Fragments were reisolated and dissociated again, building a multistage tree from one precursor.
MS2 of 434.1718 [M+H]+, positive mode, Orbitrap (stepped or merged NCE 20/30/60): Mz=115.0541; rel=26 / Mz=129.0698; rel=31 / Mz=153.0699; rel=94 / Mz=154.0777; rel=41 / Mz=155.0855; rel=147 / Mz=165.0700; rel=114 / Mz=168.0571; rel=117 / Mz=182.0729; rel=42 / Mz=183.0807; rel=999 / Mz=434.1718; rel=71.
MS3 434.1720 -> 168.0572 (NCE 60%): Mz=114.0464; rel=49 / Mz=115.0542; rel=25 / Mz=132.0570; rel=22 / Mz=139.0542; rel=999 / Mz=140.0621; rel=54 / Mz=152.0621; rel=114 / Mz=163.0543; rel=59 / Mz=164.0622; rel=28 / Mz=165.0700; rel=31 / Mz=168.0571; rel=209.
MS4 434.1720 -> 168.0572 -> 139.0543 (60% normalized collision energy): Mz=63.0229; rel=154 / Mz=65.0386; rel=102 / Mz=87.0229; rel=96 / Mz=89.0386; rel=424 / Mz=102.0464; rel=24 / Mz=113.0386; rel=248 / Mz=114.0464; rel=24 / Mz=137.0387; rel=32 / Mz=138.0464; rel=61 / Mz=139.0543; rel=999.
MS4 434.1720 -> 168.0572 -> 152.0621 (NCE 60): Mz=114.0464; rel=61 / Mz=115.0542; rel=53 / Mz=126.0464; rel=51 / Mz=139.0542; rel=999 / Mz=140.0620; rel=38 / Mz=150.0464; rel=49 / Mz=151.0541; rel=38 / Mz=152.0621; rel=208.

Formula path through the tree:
C24H24N3O5+ -(C12H16N3O4)-> C12H8O+ -(CHO)-> C11H7+
C24H24N3O5+ -(C12H16N3O4)-> C12H8O+ -(O)-> C12H8+
MolecularFormula: C24H23N3O5. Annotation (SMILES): O=C(Oc1ccc([N+](=O)[O-])cc1)N1CCN(Cc2cccc(Oc3ccccc3)c2)CC1.
